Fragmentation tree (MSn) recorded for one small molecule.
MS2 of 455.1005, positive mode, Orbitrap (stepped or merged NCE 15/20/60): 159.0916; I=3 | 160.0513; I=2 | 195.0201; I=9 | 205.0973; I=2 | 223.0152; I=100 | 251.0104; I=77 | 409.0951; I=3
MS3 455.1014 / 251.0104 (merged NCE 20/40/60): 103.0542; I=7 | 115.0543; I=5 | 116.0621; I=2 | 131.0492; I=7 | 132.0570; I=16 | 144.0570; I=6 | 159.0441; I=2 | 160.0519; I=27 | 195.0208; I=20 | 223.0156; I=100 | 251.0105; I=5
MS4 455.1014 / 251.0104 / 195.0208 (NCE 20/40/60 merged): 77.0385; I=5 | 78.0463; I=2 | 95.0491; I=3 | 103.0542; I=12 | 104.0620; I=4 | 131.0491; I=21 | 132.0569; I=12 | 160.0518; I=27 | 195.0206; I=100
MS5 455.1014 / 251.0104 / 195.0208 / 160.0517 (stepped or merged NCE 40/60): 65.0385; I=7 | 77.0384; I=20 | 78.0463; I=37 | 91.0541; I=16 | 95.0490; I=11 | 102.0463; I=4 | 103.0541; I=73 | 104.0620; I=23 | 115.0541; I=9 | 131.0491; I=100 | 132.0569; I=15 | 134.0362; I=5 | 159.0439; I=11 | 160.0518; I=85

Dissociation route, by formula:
C23H20ClN2O6+, minus C11H12N2O2 gives C12H8ClO4+, minus C2O2 gives C10H8ClO2+, minus Cl gives C10H8O2+
Adduct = [M+H]+
Formula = C23H19ClN2O6
Class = Organic acids and derivatives / Carboxylic acids and derivatives
Smiles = Cc1c(CC(=O)NC(Cc2c[nH]c3ccccc23)C(=O)O)c(=O)oc2cc(O)c(Cl)cc12
